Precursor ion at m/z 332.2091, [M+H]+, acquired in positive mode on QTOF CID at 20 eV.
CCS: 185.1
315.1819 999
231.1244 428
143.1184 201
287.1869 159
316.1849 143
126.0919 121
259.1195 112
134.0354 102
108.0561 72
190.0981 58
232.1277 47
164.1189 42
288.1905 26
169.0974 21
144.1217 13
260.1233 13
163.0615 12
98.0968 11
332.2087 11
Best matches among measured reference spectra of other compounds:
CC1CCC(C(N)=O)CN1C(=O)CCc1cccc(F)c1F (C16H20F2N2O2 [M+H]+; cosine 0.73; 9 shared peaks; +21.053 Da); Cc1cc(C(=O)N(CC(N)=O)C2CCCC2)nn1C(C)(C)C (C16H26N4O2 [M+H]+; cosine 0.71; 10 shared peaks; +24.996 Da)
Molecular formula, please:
C17H25N5O2
Q: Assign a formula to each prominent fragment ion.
315.1819 C17H23N4O2+, 287.1869 C16H23N4O+, 231.1244 C12H15N4O+, 143.1184 C7H15N2O+, 126.0919 C7H12NO+
Structure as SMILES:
CC(C)(C)n1cc(C#N)cc1NC(=O)NCC1(C(N)=O)CCCC1
